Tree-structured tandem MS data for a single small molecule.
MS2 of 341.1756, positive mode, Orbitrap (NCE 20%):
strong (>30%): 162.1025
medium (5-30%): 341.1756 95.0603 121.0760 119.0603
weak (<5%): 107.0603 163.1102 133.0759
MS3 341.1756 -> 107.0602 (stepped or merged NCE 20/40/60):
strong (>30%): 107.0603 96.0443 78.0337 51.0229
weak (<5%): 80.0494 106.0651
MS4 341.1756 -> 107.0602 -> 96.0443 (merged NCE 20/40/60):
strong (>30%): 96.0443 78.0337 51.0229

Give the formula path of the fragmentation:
C22H21N4+ -(C16H14N2)-> C6H7N2+
Q: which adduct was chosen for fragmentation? [M+H]+. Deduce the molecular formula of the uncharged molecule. C22H20N4. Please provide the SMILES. c1ccc(N2CCN(N=C3c4ccccc4-c4ccccc43)CC2)nc1. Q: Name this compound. N-(9H-fluoren-9-ylidene)-4-(2-pyridinyl)-1-piperazinamine.
